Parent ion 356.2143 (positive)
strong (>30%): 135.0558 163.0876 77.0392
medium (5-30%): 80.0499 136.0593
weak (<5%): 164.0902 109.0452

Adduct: [M+H]+
Candidate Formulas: C12H29N5O7 (+0.9 ppm), C23H30ClN (+1.0 ppm), C21H26FN3O (+2.9 ppm), C14H31FN3O4P (+9.6 ppm); 32 CHNOPSFCl formulas within 10 ppm
Formula: C21H26FN3O
Groups: amide; benzene ring; pyrazole; aryl fluoride
Smiles: c1(C(C)(C)C2(NC(=O)c3cc(C4CC4)n(CC)n3)CC2)ccc(F)cc1
Name: 5-cyclopropyl-1-ethyl-N-{1-[2-(4-fluorophenyl)propan-2-yl]cyclopropyl}-1H-pyrazole-3-carboxamide
Instrument: Bruker timsTOF Pro 2
Collision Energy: 60 eV
Ccs: 185.4
